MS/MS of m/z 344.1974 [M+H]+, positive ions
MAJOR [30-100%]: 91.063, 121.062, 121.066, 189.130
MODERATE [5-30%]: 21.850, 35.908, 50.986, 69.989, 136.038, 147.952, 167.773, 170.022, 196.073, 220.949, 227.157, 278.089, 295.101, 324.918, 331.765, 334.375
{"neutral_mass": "343.1896", "candidate_formulas": "C19H25N3O3 (+1.5 ppm), C13H26N7O2P (+4.6 ppm), C14H31F2N3S2 (-7.6 ppm); 39 CHNOPSFCl formulas within 10 ppm", "formula": "C19H25N3O3", "smiles": "CCc1nnc(CNC(=O)C2(c3ccccc3OC)CCCCC2)o1", "instrument": "Bruker timsTOF Pro 2", "collision_energy": "stepped 20/40/60 eV", "ccs": "260.3"}
